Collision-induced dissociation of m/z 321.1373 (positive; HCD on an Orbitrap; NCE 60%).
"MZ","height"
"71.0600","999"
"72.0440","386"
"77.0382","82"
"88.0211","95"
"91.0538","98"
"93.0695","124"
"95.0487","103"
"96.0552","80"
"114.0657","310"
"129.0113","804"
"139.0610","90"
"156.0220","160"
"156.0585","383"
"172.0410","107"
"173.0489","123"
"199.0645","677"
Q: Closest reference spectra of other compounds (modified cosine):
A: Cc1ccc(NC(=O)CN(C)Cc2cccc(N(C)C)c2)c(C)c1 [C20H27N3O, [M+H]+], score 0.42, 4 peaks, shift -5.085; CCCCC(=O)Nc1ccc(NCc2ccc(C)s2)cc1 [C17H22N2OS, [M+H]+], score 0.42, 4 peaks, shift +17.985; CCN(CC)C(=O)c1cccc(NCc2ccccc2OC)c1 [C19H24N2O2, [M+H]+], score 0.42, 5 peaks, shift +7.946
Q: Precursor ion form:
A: [M+H]+
Q: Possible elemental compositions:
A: C12H18F2N4O4 (+1.3 ppm), C10H20F4N4OS (+2.0 ppm), C15H20N4O2S (-2.1 ppm), C17H21ClN2O2 (+2.7 ppm); 25 CHNOPSFCl formulas within 5 ppm
Q: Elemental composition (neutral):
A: C15H20N4O2S
Q: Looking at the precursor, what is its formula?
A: C15H21N4O2S+
Q: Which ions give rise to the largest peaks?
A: 199.0645 C7H11N4OS+, 156.0585 C6H10N3S+, 156.0220 C5H6N3OS+
Q: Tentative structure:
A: CCOc1nc(SCCOc2ccccc2)nc(N(C)C)n1
Q: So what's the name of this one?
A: 4-ethoxy-N,N-dimethyl-6-[(2-phenoxyethyl)sulfanyl]-1,3,5-triazin-2-amine
